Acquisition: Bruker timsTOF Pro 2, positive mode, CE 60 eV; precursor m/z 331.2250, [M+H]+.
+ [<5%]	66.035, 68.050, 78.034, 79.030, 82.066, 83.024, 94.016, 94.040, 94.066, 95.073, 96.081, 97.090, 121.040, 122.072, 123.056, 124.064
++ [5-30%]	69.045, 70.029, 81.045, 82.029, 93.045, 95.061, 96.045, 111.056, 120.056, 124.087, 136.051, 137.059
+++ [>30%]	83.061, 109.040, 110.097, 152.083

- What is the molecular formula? C17H26N6O
- Functional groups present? methoxy; tertiary amine; aniline nitrogen; piperidine; pyrazole; pyrimidine
- Connectivity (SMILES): COc1ccnc(N(C)CC2CCCN(C)C2c2ccnn2C)n1
